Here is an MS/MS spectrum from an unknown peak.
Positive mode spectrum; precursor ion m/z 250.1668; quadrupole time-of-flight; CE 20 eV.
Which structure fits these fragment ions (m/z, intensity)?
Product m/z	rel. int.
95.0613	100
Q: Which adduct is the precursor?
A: [M+H]+
Q: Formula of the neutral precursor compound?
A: C12H19N5O
Q: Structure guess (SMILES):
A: CC(C)CCc1nnc(NCc2cnn(C)c2)o1
